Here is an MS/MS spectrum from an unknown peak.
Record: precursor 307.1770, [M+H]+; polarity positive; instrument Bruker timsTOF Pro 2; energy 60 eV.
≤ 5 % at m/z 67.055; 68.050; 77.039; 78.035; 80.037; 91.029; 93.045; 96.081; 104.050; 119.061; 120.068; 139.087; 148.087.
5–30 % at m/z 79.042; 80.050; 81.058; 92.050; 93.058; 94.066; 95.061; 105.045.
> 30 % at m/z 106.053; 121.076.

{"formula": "C15H22N4O3", "smiles": "CN(C)c1ccnc(C(=O)N2CCCC(O)(CC(N)=O)C2)c1"}
